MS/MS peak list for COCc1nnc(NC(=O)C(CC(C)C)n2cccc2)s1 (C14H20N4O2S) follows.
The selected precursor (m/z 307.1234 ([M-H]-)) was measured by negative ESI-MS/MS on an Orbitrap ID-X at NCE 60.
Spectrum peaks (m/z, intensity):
Major (over 30%): 204.1130. Moderate (5 to 30%): 41.0140, 137.0713 [C7H9N2O-]. Minor (up to 5%): 57.9751, 66.0343 [C4H4N-], 68.0010, 105.0213, 147.0430.
